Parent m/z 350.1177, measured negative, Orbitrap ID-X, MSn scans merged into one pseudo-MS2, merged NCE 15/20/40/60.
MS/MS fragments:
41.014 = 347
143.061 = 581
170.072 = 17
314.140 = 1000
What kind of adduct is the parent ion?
[M+Cl]-
Molecular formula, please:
C19H17N5
Calculated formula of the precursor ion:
C19H17ClN5-
Connectivity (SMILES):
CC(N=C(NC#N)Nc1cccc2ncccc12)c1ccccc1
